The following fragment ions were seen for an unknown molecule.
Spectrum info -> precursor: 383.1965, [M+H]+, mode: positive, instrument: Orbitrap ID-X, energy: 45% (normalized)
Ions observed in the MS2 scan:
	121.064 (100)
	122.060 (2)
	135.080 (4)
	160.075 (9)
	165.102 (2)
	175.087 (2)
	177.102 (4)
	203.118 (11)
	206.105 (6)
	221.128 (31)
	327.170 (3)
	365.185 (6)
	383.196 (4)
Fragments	221.128 C12H17N2O2+; 203.118 C12H15N2O+; 121.064 C8H9O+
Diagnostic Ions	121.064 = methoxybenzyl
Formula	C22H26N2O4
Smiles	COc1ccc(CCC(=O)Nc2ccc(OC)c(N3CCCCC3=O)c2)cc1
